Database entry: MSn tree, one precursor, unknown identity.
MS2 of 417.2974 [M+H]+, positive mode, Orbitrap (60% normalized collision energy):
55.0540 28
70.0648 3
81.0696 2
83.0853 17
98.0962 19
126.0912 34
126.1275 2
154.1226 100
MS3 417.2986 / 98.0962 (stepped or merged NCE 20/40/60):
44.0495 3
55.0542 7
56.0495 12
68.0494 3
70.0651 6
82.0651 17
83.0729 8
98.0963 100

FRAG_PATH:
C22H37N6O2+, minus C16H25N5O2 gives C6H12N+
Formula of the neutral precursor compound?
C22H36N6O2
Can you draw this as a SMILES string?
NC(=O)C1CCN(c2nnc(C3CCCC3)n2CCC(=O)N2CCCCCC2)CC1
What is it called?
1-{4-[3-(azepan-1-yl)-3-oxopropyl]-5-cyclopentyl-4H-1,2,4-triazol-3-yl}piperidine-4-carboxamide
